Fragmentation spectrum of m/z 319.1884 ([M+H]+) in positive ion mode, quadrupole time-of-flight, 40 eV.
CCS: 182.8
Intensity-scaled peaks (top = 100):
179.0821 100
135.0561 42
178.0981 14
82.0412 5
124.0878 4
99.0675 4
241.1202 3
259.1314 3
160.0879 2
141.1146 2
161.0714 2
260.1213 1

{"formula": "C15H22N6O2", "smiles": "CC1Cc2c(C(=O)NCc3ncnn3C(C)C)n[nH]c2C(C)O1"}
